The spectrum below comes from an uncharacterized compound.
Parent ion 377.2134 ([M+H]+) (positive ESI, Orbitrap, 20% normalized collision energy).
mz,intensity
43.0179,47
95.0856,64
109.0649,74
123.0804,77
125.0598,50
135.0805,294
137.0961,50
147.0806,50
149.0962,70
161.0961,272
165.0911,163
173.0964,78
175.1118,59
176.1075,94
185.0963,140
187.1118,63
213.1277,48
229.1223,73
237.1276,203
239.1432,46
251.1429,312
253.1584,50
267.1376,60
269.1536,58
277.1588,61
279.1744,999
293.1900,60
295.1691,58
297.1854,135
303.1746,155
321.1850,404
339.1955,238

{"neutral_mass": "376.2050", "precursor_ion": "C22H30FO4+", "fragments": "321.1850 C22H25O2+; 279.1744 C20H23O+; 251.1429 C18H19O+; 161.0961 C11H13O+; 135.0805 C9H11O+", "formula": "C22H29FO4", "rdbe": "8", "class": "Lipids and lipid-like molecules > Steroids and steroid derivatives > Pregnane steroids", "groups": "ketone; alcohol; steroid-type tetracycle", "name": "fluorometholone", "smiles": "CC(=O)C1(O)CCC2C3CC(C)C4=CC(=O)C=CC4(C)C3(F)C(O)CC21C"}
